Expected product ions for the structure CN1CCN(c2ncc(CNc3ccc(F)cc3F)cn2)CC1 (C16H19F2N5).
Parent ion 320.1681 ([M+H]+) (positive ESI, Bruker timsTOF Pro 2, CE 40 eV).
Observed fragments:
strong (>30%): 135.080 [C7H9N3+]
medium (5-30%): 134.072 [C7H8N3+] 161.095 [C9H11N3+] 263.111 [C13H13F2N4+]
weak (<5%): 107.061 163.107
